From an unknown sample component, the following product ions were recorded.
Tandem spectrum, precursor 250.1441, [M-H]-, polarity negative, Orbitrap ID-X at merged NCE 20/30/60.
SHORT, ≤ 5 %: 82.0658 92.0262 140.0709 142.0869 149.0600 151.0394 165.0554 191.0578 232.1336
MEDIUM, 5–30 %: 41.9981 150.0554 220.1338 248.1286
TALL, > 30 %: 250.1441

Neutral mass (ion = [M-H]-): 250.1441 + 1.0073 = 251.1514 Da.
Q: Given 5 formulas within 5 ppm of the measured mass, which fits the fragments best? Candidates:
C8H22N5O2P +1.1 ppm, 22%
C12H23F2NS -2.2 ppm, 36%
C14H21NO3 -3.1 ppm, 100%
C7H18FN7O2 +3.1 ppm, 49%
Alternative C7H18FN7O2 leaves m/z 165.0554 unexplained; C14H21NO3 annotates it as C9H9O3-.
Top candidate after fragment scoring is C14H21NO3 at -3.1 ppm with RDBE 5.
What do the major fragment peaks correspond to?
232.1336 C14H18NO2-, loss of water (H2O)
220.1338 C13H18NO2-, loss of formaldehyde (CH2O)
150.0554 C8H8NO2-, loss of C6H12O
149.0600 C9H9O2-, loss of C5H11NO
41.9981 CNO-, loss of C13H20O2; cyanate
Fragmentation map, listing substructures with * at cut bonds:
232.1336 *CC(CC(C)C)NC(=O)c1cccc(OC)c1
150.0554 *NC(=O)c1cccc(OC)c1
Output: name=N-(1-hydroxy-4-methylpentan-2-yl)-3-methoxybenzamide; formula=C14H21NO3; smiles=COc1cccc(C(=O)NC(CO)CC(C)C)c1
